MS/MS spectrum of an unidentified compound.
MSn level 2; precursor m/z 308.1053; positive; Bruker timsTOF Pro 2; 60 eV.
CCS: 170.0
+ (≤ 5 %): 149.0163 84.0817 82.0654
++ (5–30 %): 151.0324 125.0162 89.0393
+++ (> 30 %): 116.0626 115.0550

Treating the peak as [M+H]+ leaves a neutral of 308.1053 - 1.0073 = 307.0980 Da.
Taking C16H18ClNO3 from the 46 candidates at 10 ppm (+1.6 ppm error, RDBE 8).
Annotated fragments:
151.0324 C9H8Cl+, loss of C7H11NO3
149.0163 C9H6Cl+, loss of C7H13NO3
125.0162 C7H6Cl+, loss of C9H13NO3; chlorobenzyl
116.0626 C9H8+, loss of C7H11ClNO3
115.0550 C9H7+, loss of C7H12ClNO3
89.0393 C7H5+, loss of C9H14ClNO3
Observed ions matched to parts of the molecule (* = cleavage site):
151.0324 *C1(c2ccc(Cl)cc2)CC1
149.0163 *C1(c2ccc(Cl)cc2)CC1
116.0626 *c1ccc(C2(*)CC2)cc1
115.0550 *c1ccc(C2(*)CC2)cc1
Our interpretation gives 1-[1-(4-chlorophenyl)cyclopropanecarbonyl]-3-methylpyrrolidine-3-carboxylic acid (C16H18ClNO3): CC1(C(=O)O)CCN(C(=O)C2(c3ccc(Cl)cc3)CC2)C1
